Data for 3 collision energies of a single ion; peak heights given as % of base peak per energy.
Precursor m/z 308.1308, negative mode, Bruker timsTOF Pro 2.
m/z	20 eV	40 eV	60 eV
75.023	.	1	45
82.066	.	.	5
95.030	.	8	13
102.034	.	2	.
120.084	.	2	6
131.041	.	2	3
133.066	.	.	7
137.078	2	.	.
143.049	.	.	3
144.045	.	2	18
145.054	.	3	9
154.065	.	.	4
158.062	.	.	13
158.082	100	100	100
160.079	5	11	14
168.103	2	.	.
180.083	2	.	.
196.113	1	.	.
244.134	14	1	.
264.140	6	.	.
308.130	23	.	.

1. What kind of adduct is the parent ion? [M-H]-
2. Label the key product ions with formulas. 244.134 C15H18NO2-, 158.082 C7H12NO3-, 158.062 C10H8NO-, 144.045 C9H6NO-, 95.030 C6H4F-, 75.023 C6H3-
3. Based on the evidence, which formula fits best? C16H20FNO4
4. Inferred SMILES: CC(C(=O)N(CC(=O)O)C1CCOCC1)c1ccccc1F
